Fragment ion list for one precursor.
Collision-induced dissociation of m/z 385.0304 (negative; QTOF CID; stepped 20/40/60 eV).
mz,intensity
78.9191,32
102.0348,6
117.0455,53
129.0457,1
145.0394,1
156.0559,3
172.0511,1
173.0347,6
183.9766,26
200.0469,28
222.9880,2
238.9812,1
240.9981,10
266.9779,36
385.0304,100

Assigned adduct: [M-H]-. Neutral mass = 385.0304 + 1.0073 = 386.0377 Da.
Allowing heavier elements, C17H15BrN4O2 fits at -0.4 ppm (RDBE 12).
Fragment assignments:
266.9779 C10H8BrN2O2-, loss of C7H6N2
240.9981 C9H10BrN2O-, loss of C8H4N2O
200.0469 C10H6N3O2-, loss of C7H8BrN
183.9766 C7H7BrN-, loss of C10H7N3O2
117.0455 C7H5N2-, loss of C10H9BrN2O2
102.0348 C7H4N-, loss of C10H10BrN3O2
78.9191 Br-, loss of C17H14N4O2; bromide
The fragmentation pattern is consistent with Cc1cc(Br)ccc1NC(=O)CNC(=O)c1cnn2ccccc12, formula C17H15BrN4O2.
